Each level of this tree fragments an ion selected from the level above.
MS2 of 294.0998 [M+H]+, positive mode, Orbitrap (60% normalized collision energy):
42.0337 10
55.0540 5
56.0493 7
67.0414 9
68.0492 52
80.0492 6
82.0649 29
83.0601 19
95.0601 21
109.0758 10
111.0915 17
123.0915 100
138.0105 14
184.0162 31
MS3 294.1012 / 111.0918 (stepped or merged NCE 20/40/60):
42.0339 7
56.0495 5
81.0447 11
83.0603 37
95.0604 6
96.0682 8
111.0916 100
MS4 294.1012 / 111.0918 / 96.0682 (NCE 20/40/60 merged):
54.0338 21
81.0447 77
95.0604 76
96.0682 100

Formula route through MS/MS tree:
C14H17ClN3O2+, minus C8H6ClNO2 gives C6H11N2+, minus CH3 gives C5H8N2+
Q: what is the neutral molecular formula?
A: C14H16ClN3O2
Q: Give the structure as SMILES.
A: CCc1nn(C)cc1CNc1ccc(Cl)c(C(=O)O)c1
